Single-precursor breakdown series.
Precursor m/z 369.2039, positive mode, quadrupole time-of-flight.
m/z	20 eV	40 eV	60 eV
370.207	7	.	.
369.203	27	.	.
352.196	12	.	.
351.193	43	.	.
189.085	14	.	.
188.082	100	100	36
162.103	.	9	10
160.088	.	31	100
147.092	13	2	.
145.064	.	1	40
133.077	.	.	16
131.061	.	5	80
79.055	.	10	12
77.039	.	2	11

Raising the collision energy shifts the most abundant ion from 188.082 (C10H10N3O+) to 160.088 (C9H10N3+).
Question: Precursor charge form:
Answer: [M+H]+
Question: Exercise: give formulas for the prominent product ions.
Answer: 351.193 C19H23N6O+, 188.082 C10H10N3O+, 162.103 C9H12N3+, 160.088 C9H10N3+, 147.092 C9H11N2+, 133.077 C8H9N2+, 131.061 C8H7N2+, 79.055 C6H7+
Question: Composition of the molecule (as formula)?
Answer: C19H24N6O2
Question: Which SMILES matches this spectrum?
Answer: CN(C)c1nc2cc(C(=O)NC3CC(Cn4cccn4)CC3O)ccc2[nH]1
